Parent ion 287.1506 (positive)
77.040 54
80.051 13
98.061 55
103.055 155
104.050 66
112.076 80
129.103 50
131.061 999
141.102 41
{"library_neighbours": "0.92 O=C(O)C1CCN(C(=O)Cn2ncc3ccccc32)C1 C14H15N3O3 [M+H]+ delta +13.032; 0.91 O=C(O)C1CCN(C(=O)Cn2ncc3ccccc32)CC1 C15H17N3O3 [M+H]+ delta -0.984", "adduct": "[M+H]+", "formula": "C15H18N4O2", "smiles": "O=C(Cn1ncc2ccccc21)N1CCOC2CNCC21", "instrument": "Bruker timsTOF Pro 2", "collision_energy": "40 eV", "ccs": "164.3"}
